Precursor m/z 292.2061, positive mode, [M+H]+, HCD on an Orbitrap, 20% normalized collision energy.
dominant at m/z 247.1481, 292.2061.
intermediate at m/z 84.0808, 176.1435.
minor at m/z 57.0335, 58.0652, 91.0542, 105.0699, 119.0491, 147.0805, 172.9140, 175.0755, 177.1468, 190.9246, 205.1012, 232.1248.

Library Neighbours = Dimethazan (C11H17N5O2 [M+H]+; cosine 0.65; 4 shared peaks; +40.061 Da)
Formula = C21H25N
Diagnostic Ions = 58.0652 = dimethyliminium
Class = Benzenoids / Anthracenes
Groups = tertiary amine, benzene ring
Name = Melitracen
Smiles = CN(C)CCC=C1c2ccccc2C(C)(C)c2ccccc21
